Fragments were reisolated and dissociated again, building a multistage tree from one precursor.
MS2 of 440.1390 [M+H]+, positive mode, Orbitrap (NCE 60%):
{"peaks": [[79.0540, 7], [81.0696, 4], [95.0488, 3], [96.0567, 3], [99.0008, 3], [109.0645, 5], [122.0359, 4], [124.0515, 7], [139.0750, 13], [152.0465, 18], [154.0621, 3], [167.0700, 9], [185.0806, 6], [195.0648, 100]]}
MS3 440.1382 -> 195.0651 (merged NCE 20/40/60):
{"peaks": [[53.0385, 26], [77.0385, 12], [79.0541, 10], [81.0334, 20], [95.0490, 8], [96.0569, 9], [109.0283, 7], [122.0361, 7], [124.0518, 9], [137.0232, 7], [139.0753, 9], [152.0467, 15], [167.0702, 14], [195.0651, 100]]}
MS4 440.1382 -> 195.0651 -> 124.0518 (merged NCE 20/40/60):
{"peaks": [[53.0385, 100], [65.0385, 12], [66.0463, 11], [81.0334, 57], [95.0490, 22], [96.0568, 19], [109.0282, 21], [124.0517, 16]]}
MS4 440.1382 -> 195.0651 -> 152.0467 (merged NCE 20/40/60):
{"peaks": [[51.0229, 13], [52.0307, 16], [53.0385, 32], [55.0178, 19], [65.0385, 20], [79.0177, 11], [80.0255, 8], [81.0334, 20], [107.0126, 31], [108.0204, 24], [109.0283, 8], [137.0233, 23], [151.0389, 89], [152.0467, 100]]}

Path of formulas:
C21H22N5O4S+ -(C11H11N5S)-> C10H11O4+ -(C3H3O2)-> C7H8O2+
C21H22N5O4S+ -(C11H11N5S)-> C10H11O4+ -(C2H3O)-> C8H8O3+
Q: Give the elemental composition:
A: C21H21N5O4S
Q: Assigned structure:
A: COc1cc(C(=O)Nc2ccc(-c3nn4c(C)nnc4s3)cc2C)cc(OC)c1OC
